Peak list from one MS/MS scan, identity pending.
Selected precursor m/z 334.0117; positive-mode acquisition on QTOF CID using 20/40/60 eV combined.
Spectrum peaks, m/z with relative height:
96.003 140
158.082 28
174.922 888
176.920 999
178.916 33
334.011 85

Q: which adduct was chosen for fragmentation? [M+H]+
What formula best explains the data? C12H16BrNO3S
Name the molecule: methyl 2-{4-[(3-bromothiophen-2-yl)methyl]morpholin-2-yl}acetate
Can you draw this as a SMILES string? N1(Cc2sccc2Br)CCOC(CC(=O)OC)C1
